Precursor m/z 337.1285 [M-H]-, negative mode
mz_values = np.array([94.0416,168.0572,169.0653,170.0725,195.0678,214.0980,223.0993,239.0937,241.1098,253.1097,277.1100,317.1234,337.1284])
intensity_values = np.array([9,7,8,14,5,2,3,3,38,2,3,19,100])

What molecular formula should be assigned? C16H17F3N4O. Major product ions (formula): 317.1234 C16H15F2N4O-, 277.1100 C16H13N4O-, 241.1098 C13H13N4O-, 223.0993 C13H11N4-, 195.0678 C11H7N4-, 170.0725 C10H8N3-, 168.0572 C10H6N3-, 94.0416 C4H4N3-. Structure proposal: CCN(CCC(F)(F)F)C(=O)c1cccc(Nc2cnccn2)c1. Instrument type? Bruker timsTOF Pro 2. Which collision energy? 20/40/60 eV combined. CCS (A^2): 175.4.
